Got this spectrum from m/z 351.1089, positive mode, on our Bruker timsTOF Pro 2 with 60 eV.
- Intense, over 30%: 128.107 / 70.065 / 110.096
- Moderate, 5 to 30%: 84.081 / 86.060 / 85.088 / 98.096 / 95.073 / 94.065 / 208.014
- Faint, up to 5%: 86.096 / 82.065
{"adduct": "[M+H]+", "formula": "C15H18ClF3N2O2", "smiles": "CC1CN(CC(=O)Nc2ccc(Cl)c(C(F)(F)F)c2)CC(C)O1", "name": "N-[4-chloro-3-(trifluoromethyl)phenyl]-2-(2,6-dimethylmorpholin-4-yl)acetamide"}
